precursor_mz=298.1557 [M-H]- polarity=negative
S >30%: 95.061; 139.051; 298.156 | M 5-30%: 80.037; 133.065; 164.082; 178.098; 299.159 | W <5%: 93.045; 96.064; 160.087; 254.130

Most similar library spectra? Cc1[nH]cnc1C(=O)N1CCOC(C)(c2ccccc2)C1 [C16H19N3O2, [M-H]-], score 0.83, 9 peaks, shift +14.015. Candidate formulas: C17H21N3O2 (-1.3 ppm), C8H23FN7O2P (-1.7 ppm), C16H26ClNO2 (-7.5 ppm), C9H22FN5O5 (+8.3 ppm); 22 CHNOPSFCl formulas within 10 ppm. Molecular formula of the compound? C17H21N3O2. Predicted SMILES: CCc1nc[nH]c1C(=O)N1CCOC(C)(c2ccccc2)C1. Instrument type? Bruker timsTOF Pro 2. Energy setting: stepped 20/40/60 eV. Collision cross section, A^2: 184.7.
